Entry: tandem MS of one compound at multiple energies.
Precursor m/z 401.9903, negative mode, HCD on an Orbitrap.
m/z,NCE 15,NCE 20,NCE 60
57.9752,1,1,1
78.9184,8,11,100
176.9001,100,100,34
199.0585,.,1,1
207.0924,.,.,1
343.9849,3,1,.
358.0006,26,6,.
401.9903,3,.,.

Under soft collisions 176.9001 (C2BrN3S-) leads; under hard collisions 78.9184 (Br-) leads.
adduct: [M-H]-
formula: C17H14BrN3O2S
class: Organoheterocyclic compounds > Azoles > Triazoles
name: Lesinurad
smiles: O=C(O)CSc1nnc(Br)n1-c1ccc(C2CC2)c2ccccc12
